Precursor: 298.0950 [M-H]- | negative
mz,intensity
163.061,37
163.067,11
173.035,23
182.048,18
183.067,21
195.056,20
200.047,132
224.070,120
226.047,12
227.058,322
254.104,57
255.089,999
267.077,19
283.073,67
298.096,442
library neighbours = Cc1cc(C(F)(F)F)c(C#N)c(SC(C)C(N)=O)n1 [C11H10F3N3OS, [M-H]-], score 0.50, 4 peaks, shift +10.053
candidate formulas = C14H13N5O3 (+1.5 ppm), C11H17ClF3N3O (+3.5 ppm), C12H18N3O4P (-4.1 ppm), C10H19ClFN3O4 (-8.5 ppm); 32 CHNOPSFCl formulas within 10 ppm
formula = C14H13N5O3
fragments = 283.073 C13H9N5O3-, 255.089 C13H11N4O2-, 254.104 C13H12N5O-
smiles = n1cc(-c2noc(-c3cccc(O)c3)n2)c(N)nc1COC
instrument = Bruker timsTOF Pro 2
collision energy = 20 eV
ccs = 174.7
